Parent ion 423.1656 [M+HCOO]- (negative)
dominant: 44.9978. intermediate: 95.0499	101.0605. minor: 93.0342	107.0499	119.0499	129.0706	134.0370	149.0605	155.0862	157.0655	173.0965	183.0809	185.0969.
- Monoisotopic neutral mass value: 378.1679
- Molecular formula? C20H26O7
- Fragment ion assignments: 101.0605 C5H9O2-; 44.9978 CHO2-
- Class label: Terpene lactones
- Natural-product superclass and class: Terpenoids / Sesquiterpenoids / Germacrane sesquiterpenoids
- Connectivity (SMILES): C=C1C(=O)OC2C=C(CO)CCC=C(C=O)C(O)C(OC(=O)C(C)CC)C12
- Which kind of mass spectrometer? Orbitrap ID-X
- Collision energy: 60% (normalized)
